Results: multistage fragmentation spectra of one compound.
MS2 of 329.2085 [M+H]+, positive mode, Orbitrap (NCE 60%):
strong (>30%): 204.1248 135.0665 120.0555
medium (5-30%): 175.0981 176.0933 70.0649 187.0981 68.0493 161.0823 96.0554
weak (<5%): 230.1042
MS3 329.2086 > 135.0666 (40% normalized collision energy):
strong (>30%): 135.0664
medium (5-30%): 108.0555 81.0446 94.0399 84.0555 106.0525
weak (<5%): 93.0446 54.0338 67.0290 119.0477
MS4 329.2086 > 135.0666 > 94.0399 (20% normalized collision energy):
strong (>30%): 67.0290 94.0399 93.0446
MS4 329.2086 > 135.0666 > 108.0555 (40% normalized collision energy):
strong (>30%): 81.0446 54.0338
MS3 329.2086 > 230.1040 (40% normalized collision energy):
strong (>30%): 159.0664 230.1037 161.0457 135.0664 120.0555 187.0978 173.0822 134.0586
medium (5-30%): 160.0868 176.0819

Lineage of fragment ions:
C17H25N6O+ -(C11H18N2O)-> C6H7N4+ -(C2H3N)-> C4H4N3+
C17H25N6O+ -(C11H18N2O)-> C6H7N4+ -(CHN)-> C5H6N3+
C17H25N6O+ -(C6H13N)-> C11H12N5O+
formula	C17H24N6O
smiles	N(C(=O)N1CCC(Nc2ccc3nccn3n2)C1)C1CCCC1C
